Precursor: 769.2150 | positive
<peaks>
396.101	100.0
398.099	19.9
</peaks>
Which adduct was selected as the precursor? [2M+Na]+
Write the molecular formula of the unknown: C17H24ClNO4S
Instrument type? Bruker timsTOF Pro 2
CE: 40 eV
CCS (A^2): 259.4
